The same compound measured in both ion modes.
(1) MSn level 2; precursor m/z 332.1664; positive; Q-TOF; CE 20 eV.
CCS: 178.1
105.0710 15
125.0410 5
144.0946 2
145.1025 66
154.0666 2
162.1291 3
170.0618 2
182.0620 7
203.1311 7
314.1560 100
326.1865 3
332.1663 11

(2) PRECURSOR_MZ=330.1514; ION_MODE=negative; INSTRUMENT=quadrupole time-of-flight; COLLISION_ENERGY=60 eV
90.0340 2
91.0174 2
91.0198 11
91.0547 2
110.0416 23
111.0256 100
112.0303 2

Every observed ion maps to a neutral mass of 331.1591 from 332.1664 as [M+H]+; 331.1587 from 330.1514 as [M-H]-.
Formula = C19H22FNO3
Fragments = from the [M-H]- precursor, 111.0256 C6H4FO-
Smiles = Cc1ccc(CC(CO)CNC(=O)COc2ccc(F)cc2)cc1
